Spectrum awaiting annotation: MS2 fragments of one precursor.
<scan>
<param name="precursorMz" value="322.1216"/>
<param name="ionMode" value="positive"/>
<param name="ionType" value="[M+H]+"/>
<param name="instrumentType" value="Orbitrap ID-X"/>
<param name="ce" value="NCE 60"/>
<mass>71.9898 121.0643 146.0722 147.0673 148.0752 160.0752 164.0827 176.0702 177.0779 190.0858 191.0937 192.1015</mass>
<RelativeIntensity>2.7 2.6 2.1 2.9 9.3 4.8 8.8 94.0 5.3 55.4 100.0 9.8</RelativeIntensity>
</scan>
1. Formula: C15H19N3O3S
2. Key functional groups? methoxy, aniline nitrogen, benzene ring
3. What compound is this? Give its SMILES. COCc1nsc(N2CCc3cc(OC)c(OC)cc3C2)n1
